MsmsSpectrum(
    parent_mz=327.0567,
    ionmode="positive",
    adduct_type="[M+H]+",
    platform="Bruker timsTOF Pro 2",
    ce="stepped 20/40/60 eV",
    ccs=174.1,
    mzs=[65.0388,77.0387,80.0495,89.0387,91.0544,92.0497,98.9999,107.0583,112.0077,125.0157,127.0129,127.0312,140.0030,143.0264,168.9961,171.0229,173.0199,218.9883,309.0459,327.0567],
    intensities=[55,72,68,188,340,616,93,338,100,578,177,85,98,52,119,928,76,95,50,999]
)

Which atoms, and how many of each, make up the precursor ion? C14H16ClN2O3S+. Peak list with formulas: 168.9961 C7H5O3S+; 125.0157 C7H6Cl+; 92.0497 C6H6N+; 91.0544 C7H7+; 89.0387 C7H5+. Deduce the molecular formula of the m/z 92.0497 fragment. C6H6N+. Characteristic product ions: 125.0157 = chlorobenzyl; 77.0387 = phenyl. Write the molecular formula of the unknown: C14H15ClN2O3S. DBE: 8. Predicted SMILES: COc1cc(C)c(Cl)cc1S(=O)(=O)NCc1ccccn1.
